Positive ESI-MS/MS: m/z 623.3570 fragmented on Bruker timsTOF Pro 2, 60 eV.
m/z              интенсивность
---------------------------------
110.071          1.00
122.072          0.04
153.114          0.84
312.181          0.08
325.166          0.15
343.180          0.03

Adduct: [2M+H]+
Formula: C17H21N5O
Smiles: N(CC(=C)c1ccccc1)C(=O)N(C)Cc1nnc2n1CCC2
